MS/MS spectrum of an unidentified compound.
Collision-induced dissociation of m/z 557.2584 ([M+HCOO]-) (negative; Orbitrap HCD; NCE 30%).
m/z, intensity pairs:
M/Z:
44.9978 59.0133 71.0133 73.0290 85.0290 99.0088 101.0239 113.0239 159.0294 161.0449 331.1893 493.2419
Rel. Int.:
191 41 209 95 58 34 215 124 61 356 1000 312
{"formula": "C26H40O10", "smiles": "C1(=CCC2C(=C)CCC3C(C)(CO)C(OC4OC(CO)C(O)C(O)C4O)CCC23C)C(=O)OCC1O", "name": "3-O-beta-D-Glucopyranosylandrographolide"}
